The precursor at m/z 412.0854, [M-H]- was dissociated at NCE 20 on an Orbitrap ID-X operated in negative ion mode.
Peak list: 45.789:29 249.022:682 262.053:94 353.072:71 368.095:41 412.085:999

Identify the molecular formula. C21H19NO6S
Give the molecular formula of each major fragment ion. 368.095 C20H18NO4S-; 353.072 C19H15NO4S-; 262.053 C13H12NO3S-; 249.022 C12H9O4S-
Detected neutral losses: CO2 (carbon dioxide) to 368.095
What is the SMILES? COc1ccccc1Oc1ccc(S(=O)(=O)NCc2ccc(C(=O)O)cc2)cc1
